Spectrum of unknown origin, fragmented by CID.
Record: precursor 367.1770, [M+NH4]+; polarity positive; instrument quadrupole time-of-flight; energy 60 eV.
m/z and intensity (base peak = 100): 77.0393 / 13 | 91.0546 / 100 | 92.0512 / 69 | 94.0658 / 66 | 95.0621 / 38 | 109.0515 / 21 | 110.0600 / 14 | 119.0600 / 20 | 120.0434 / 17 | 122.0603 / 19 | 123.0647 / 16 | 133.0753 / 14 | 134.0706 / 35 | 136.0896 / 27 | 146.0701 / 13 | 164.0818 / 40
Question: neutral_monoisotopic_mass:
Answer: 349.1426
Question: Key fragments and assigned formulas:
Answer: 94.0658 C6H8N+; 92.0512 C6H6N+; 91.0546 C7H7+
Question: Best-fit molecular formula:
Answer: C20H19N3O3
Question: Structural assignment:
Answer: O=C(Cc1ccccc1)Nc1ccc(OCc2noc(C3CC3)n2)cc1
